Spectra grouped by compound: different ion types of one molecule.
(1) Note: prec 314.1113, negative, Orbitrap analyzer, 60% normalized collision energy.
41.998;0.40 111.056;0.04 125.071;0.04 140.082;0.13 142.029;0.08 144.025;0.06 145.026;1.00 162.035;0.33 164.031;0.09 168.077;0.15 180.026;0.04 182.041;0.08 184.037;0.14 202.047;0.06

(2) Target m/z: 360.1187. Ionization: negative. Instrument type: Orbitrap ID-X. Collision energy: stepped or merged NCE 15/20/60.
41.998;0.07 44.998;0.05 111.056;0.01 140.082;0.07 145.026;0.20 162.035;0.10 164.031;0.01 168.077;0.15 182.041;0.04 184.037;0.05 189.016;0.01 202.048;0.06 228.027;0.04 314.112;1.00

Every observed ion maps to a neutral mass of 315.1186 from 314.1113 as [M-H]-, 315.1205 from 360.1187 as [M+HCOO]-.
FORMULA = C14H16F3N3O2
FRAGMENTS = from the [M+HCOO]- precursor, 314.112 C14H15F3N3O2-, 41.998 CNO-
SMILES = O=C(CNC(=O)c1cccc(C(F)(F)F)c1)NC1CCNC1
